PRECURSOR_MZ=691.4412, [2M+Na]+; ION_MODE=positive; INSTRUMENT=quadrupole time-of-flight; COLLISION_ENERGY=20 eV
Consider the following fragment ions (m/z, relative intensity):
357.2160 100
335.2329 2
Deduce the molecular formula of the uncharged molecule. C19H30N2O3.
